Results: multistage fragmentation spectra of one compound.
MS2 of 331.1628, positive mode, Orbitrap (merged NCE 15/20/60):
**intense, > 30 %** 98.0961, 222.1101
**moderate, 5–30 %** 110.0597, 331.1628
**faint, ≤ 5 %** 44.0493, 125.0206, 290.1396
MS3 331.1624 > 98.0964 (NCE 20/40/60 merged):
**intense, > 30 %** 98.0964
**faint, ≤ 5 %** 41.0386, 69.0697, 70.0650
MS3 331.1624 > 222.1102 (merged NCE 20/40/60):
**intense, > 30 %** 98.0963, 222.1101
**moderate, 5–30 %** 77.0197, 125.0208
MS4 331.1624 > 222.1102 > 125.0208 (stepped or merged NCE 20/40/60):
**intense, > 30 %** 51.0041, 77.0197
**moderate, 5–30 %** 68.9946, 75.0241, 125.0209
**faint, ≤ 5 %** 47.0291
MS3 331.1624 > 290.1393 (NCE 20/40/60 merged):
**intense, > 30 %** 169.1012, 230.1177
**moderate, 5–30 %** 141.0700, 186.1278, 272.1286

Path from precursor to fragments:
C16H22F3N2O2+ -(C10H10F3NO2)-> C6H12N+
C16H22F3N2O2+ -(C6H7NO)-> C10H15F3NO+ -(C6H11N)-> C4H4F3O+
{"adduct": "[M+H]+", "formula": "C16H21F3N2O2", "smiles": "Cc1cccnc1OCC1CCN(C(=O)CCC(F)(F)F)CC1"}
